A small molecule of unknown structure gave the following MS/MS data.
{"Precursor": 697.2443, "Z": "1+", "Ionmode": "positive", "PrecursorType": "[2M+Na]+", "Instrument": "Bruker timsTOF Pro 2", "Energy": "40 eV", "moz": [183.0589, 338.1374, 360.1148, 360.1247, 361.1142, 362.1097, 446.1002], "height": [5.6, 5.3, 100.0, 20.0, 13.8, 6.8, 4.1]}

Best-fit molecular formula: C16H20FN3O2S. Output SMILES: Cc1cc(CN2CC(F)CC2CNC(=O)Cc2cccs2)on1.
